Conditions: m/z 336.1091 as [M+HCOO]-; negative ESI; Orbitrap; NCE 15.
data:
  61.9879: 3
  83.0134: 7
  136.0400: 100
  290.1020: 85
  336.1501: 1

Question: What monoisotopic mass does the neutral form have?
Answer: 291.1107
Question: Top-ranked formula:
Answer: C15H17NO5
Question: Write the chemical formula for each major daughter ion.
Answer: 290.1020 C15H16NO5-; 136.0400 C7H6NO2-; 83.0134 C4H3O2-
Question: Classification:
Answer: Benzene and substituted derivatives / Benzoic acids and derivatives
Question: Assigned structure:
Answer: CC=CC(O)C1OC(=O)CC1Nc1ccc(C(=O)O)cc1
